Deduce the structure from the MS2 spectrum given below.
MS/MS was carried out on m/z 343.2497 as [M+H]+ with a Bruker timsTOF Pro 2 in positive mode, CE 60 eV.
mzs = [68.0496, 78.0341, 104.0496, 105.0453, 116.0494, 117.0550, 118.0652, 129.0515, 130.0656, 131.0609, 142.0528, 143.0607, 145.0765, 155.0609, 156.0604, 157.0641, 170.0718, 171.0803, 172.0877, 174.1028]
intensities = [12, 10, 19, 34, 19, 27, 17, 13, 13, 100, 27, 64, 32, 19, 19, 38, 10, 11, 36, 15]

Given [M+H]+, one obtains M = 343.2497 - 1.0073 = 342.2424 Da.
15 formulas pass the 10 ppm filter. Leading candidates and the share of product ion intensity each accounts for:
C20H30N4O +1.3 ppm, 89%
C10H28F2N10O +2.5 ppm, 9%
C18H35N2O2P -3.5 ppm, 13%
C15H30F4N4 +5.2 ppm, 9%
C13H27FN10 +5.9 ppm, 37%
Top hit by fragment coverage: C20H30N4O [+1.3 ppm, RDBE 8]
Candidate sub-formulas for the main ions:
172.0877 C10H10N3+, loss of C10H21NO
155.0609 C10H7N2+, loss of C10H24N2O
145.0765 C9H9N2+, loss of C11H22N2O
143.0607 C9H7N2+, loss of C11H24N2O
142.0528 C9H6N2+, loss of C11H25N2O
131.0609 C8H7N2+, loss of C12H24N2O
105.0453 C6H5N2+, loss of C14H26N2O
Note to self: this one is CCC(CC)C1CC(NCc2cn(C)nc2-c2cccnc2)CCO1, C20H30N4O.
